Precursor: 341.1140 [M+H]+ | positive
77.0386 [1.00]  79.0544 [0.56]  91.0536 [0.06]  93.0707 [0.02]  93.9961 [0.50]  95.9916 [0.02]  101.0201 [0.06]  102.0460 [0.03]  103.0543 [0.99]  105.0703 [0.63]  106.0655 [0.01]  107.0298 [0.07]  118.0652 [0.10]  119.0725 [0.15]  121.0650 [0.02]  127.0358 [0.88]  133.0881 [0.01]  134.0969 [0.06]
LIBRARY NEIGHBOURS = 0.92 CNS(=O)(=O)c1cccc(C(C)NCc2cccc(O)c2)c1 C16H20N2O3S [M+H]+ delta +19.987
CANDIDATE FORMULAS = C16H18F2N2O2S (+3.0 ppm), C16H21FN2OS2 (-3.6 ppm), C17H19F2O3P (+8.0 ppm), C7H17F4N6O3P (+9.2 ppm); 85 CHNOPSFCl formulas within 10 ppm
FORMULA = C16H18F2N2O2S
FRAGMENTS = 127.0358 C7H5F2+, 103.0543 C8H7+, 77.0386 C6H5+
SMILES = CNS(=O)(=O)c1cccc(C(C)NCc2ccc(F)c(F)c2)c1
INSTRUMENT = Bruker timsTOF Pro 2
COLLISION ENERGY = 60 eV
CCS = 181.3
